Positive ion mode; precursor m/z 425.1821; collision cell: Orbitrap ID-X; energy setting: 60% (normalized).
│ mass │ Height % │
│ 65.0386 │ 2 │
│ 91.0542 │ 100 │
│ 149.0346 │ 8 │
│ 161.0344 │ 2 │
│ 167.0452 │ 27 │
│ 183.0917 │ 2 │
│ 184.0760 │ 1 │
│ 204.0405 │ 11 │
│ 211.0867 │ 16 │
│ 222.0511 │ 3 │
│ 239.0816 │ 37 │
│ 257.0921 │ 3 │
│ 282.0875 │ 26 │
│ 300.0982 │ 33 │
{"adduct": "[M+H]+", "neutral_mass": "424.1747", "candidate_formulas": "C22H24N4O5 (+0.4 ppm), C17H30ClF5N2S (+2.3 ppm), C17H25ClN8O3 (+2.4 ppm), C18H31F2N2O3PS (-3.0 ppm), C17H33ClN4O2S2 (+3.5 ppm); 82 CHNOPSFCl formulas within 5 ppm", "formula": "C22H24N4O5", "smiles": "COC(=O)C1CCN(C(=O)c2cn(C)c3c(=O)n(Cc4ccccc4)c(=O)[nH]c23)CC1"}
